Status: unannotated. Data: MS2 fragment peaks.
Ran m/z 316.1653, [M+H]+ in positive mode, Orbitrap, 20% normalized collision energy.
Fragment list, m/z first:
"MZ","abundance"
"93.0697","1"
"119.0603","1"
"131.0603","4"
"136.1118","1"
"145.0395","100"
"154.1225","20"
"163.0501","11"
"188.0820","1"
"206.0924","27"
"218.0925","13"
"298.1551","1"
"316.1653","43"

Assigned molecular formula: C17H21N3O3. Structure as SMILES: O=C(c1ccc2cccnn12)N1CCOC2(CCOCC2)CC1.
